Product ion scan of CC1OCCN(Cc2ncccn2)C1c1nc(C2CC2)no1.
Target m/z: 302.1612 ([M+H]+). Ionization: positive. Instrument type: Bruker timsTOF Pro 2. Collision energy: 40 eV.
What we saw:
84.045,12 (C4H6NO+)
95.061,22 (C5H7N2+)
98.060,15 (C5H8NO+)
99.068,100
112.076,3 (C6H10NO+)
121.076,3 (C7H9N2+)
164.082,2 (C8H10N3O+)
192.114,29 (C10H14N3O+)
CCS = 166.7
